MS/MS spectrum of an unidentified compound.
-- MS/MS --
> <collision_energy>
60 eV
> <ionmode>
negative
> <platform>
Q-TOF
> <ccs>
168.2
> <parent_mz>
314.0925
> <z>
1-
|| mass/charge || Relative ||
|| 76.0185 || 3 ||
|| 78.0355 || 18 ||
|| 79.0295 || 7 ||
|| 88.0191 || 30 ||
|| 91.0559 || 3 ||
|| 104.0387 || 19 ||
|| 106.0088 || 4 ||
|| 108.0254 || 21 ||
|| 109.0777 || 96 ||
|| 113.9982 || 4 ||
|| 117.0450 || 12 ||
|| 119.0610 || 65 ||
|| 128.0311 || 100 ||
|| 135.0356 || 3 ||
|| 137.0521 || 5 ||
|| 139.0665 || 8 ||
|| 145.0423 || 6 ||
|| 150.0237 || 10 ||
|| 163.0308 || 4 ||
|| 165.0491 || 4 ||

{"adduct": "[M-H]-", "formula": "C14H13F4N3O", "rdbe": "8", "smiles": "Cc1nn(C(F)F)c(C)c1CC(=O)Nc1ccc(F)c(F)c1"}
